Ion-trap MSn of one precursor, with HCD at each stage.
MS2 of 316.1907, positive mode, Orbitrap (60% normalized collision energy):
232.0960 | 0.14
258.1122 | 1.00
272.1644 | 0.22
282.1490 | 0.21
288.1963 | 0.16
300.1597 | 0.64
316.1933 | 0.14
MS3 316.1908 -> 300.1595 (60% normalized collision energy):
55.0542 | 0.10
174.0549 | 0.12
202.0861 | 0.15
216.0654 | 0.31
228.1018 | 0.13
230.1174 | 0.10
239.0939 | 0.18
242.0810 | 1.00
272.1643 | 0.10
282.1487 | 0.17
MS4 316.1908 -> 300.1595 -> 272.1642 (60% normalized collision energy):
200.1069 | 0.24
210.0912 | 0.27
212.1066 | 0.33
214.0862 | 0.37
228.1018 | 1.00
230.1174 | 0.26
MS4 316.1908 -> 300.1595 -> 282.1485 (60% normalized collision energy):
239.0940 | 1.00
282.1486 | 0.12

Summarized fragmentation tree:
C19H26NO3+ -(CH4)-> C18H22NO3+ -(CO)-> C17H22NO2+
C19H26NO3+ -(CH4)-> C18H22NO3+ -(H2O)-> C18H20NO2+
Precursor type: [M+H]+. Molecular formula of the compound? C19H25NO3. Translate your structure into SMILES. COc1cc2c(cc1OC)C1=CC(=O)C(CC(C)C)CN1CC2.
